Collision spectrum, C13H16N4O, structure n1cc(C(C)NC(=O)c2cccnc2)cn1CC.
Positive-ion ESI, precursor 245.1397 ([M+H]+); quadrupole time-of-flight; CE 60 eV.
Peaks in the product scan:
123.0924 7 C7H11N2+
123.0562 14 C6H7N2O+
107.0609 4 C6H7N2+
106.0294 13 C6H4NO+
95.0607 95 C5H7N2+
82.0656 2
81.0464 3 C4H5N2+
80.0503 57 C5H6N+
78.0345 100 C5H4N+
69.0454 19 C3H5N2+
68.0504 18
Ion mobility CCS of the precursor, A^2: 163.6
